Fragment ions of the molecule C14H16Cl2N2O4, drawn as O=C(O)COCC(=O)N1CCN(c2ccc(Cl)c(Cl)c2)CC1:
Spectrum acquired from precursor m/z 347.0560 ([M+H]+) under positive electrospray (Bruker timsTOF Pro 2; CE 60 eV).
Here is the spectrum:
144.961 30 C6H3Cl2+
151.019 15
152.027 16 C8H7ClN+
153.034 24
158.977 7 C7H5Cl2+
164.027 15 C9H7ClN+
165.034 20
166.030 7
171.972 100 C7H4Cl2N+
172.967 10
173.987 7 C7H6Cl2N+
188.003 15 C8H8Cl2N+
194.062 6
200.003 25 C9H8Cl2N+
212.999 9 C9H7Cl2N2+
228.022 11
